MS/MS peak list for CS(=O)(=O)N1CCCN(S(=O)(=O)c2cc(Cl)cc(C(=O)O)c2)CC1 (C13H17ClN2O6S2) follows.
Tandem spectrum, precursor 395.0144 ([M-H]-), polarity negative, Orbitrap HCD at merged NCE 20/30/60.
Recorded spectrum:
273.046  1.00 [C11H14ClN2O2S-]; 351.024  0.26 [C12H16ClN2O4S2-]; 215.988  0.24 [C8H7ClNO2S-]; 395.014  0.22 [C13H16ClN2O6S2-]; 174.962  0.21 [C6H4ClO2S-]; 120.012  0.20 [C3H6NO2S-]; 78.986  0.18 [CH3O2S-]; 63.962  0.10 [O2S-]; 70.066  0.08 [C4H8N-]; 64.970  0.07 [HO2S-]; 189.974  0.07 [C6H5ClNO2S-]; 125.017  0.04; 134.028  0.02 [C4H8NO2S-]; 126.012  0.02
